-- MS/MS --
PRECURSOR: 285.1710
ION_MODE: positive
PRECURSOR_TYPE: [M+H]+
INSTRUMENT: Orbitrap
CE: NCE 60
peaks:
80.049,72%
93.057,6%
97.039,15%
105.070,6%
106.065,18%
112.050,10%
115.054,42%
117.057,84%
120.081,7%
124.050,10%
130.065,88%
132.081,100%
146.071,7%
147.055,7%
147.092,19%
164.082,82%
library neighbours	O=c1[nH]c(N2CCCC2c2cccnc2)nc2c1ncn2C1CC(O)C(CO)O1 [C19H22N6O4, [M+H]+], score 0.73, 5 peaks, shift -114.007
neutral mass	284.1637
formula	C16H20N4O
rdbe	9
smiles	CC(C)Oc1nccnc1N1CCCC1c1cccnc1
